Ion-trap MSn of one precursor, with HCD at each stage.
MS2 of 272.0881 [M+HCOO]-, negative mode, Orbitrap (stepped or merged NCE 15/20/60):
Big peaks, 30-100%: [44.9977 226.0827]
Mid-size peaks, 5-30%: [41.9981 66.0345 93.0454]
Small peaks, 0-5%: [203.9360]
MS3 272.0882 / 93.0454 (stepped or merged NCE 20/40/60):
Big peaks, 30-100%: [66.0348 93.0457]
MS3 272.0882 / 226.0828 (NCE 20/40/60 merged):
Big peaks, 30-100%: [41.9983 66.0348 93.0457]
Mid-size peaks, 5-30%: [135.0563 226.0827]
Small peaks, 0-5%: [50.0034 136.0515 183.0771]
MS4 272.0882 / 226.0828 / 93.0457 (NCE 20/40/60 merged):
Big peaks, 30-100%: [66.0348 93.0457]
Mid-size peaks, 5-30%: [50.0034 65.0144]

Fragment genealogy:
C10H14N3O6-, minus C5H9NO6 gives C5H5N2-
C10H14N3O6-, minus CH2O2 gives C9H12N3O4-, minus C4H7NO4 gives C5H5N2-
{"formula": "C9H13N3O4", "smiles": "Nc1ccn(C2CC(O)C(CO)O2)c(=O)n1"}
